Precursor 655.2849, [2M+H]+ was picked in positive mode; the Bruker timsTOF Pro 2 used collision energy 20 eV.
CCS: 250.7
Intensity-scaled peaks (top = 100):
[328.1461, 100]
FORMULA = C18H18FN3O2
